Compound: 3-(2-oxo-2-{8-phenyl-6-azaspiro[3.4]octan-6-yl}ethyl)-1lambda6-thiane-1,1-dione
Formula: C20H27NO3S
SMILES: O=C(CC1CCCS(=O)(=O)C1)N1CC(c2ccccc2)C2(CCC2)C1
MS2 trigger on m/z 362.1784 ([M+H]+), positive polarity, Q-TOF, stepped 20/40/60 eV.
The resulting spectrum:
m/z (Th) | height | Ion
---: | ---: | ---:
81.0704 | 4 | C6H9+
91.0547 | 4 | C7H7+
96.0448 | 3 | C5H6NO+
129.0706 | 5 | C10H9+
147.0481 | 15 | C6H11O2S+
175.0433 | 12 | C7H11O3S+
188.1440 | 18 | C13H18N+
226.1235 | 3 | C15H16NO+
254.1549 | 46 | C17H20NO+
296.2015 | 3 | C20H26NO+
362.1790 | 100 | C20H28NO3S+
Ion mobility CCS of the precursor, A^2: 187.4
